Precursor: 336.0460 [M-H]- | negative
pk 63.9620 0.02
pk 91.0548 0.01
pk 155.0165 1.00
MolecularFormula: C16H16ClNO3S. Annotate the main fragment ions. 155.0165 C7H7O2S-. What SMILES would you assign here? N(C(=O)CCS(=O)(=O)c1ccc(C)cc1)c1ccc(Cl)cc1. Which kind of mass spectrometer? Orbitrap ID-X. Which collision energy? NCE 30%.
